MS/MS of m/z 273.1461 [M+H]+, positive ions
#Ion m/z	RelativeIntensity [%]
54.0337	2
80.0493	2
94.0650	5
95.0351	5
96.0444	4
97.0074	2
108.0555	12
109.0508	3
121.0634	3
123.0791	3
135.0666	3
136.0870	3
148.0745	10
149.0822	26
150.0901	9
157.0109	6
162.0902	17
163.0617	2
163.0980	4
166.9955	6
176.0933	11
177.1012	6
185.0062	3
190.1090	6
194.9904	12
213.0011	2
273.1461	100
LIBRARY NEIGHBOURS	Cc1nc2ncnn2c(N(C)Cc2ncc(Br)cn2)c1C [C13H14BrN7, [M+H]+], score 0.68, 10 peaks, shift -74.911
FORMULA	C13H16N6O
RDBE	9
SMILES	Cc1cc(CN(C)c2c(C)c(C)nc3ncnn23)no1
INSTRUMENT	Orbitrap ID-X
COLLISION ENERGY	stepped or merged NCE 20/45/60
